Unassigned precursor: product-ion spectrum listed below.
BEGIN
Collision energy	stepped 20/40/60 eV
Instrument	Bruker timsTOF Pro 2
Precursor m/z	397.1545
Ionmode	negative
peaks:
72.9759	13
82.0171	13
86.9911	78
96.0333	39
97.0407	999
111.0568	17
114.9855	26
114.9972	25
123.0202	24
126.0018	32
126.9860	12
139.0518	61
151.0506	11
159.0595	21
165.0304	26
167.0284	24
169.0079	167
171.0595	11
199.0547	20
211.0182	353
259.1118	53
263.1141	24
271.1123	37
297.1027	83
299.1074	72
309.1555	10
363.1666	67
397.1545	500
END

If [M-H]- is correct, the neutral compound is 397.1545 + 1.0073 = 398.1618 Da.
Within 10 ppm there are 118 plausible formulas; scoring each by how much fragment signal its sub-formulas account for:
C15H28F2N4O2S2 -1.0 ppm, 100%
C11H27N8O4PS +1.0 ppm, 100%
C17H26N4O5S -1.5 ppm, 100%
C15H20F2N8O3 -2.2 ppm, 96%
C16H32FN2O2PS2 -2.3 ppm, 100%
Parsimony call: C17H26N4O5S (-1.5 ppm, RDBE 7) beats C15H28F2N4O2S2, which covers the fragments equally but needs more heteroatom kinds.
MS2 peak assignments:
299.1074 C13H19N2O4S-, loss of C4H6N2O
297.1027 C12H17N4O3S-, loss of C5H8O2 (Boc group as isobutene + CO2)
259.1118 C11H19N2O3S-, loss of C6H6N2O2
211.0182 C8H7N2O3S-, loss of C9H18N2O2
169.0079 C6H5N2O2S-, loss of C11H20N2O3
139.0518 C6H7N2O2-, loss of C11H18N2O3S
97.0407 C4H5N2O-, loss of C13H20N2O4S
96.0333 C4H4N2O-, loss of C13H21N2O4S
86.9911 C3H3OS-, loss of C14H22N4O4
The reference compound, Cc1cc(NC(=O)CSCC(=O)N2CCN(C(=O)OC(C)(C)C)CC2)no1, has the formula C17H26N4O5S.
